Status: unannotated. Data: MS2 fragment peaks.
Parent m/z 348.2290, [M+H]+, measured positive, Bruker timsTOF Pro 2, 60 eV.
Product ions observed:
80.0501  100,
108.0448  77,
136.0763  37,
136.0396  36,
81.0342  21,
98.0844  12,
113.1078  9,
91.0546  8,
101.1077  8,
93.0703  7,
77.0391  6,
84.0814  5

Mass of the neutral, [M+H]+ basis: 348.2290 - 1.0073 = 347.2217 Da
10 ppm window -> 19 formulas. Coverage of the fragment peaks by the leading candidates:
C12H29N9OS +0.4 ppm, 89%
C19H29N3O3 +2.4 ppm, 100%
C13H30N7O2P +5.4 ppm, 89%
C12H26FN9O2 +6.8 ppm, 89%
The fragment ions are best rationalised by C19H29N3O3 (delta +2.4 ppm, RDBE 7).
Candidate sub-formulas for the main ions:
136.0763 C8H10NO+, loss of C11H20N2O2
136.0396 C7H6NO2+, loss of C12H24N2O
108.0448 C6H6NO+, loss of C13H24N2O2
81.0342 C5H5O+, loss of C14H25N3O2
80.0501 C5H6N+, loss of C14H24N2O3
Here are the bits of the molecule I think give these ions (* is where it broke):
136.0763 *Cc1cccc(OCC)n1
136.0396 *Oc1cccc(CC(*)=O)n1
80.0501 *c1cccc(*)n1
Thus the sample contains 2-(6-ethoxypyridin-2-yl)-1-[(2S)-2-methyl-4-(oxan-4-yl)piperazin-1-yl]ethan-1-one (C19H29N3O3), drawn as C1COCCC1N1CCN(C(=O)Cc2cccc(OCC)n2)C(C)C1.
